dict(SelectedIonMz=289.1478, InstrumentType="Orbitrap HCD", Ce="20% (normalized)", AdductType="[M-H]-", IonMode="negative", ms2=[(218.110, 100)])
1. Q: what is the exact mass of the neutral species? 290.1543
2. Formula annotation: C15H19FN4O
3. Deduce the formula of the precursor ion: C15H18FN4O-
4. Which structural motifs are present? urea, benzene ring, piperidine, imidazole, aryl fluoride
5. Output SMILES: CCNC(=O)N1CCC(c2nc3c(F)cccc3[nH]2)CC1
